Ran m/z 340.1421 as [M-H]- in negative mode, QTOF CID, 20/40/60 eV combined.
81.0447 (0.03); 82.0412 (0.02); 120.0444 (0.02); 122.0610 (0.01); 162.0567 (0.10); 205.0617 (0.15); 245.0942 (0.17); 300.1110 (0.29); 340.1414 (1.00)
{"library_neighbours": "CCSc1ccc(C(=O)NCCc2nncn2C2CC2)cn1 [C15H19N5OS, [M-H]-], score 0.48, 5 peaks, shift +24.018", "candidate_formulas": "C17H19N5O3 (+1.7 ppm), C12H20ClN9O (+4.2 ppm), C10H24N5O6P (+8.7 ppm); 43 CHNOPSFCl formulas within 10 ppm", "formula": "C17H19N5O3", "fragments": "300.1110 C14H14N5O3-; 205.0617 C10H9N2O3-; 162.0567 C9H8NO2-", "rdbe": "11", "smiles": "Cc1nnc(CNC(=O)c2ccc3c(c2)N(C)C(=O)CO3)n1C1CC1"}
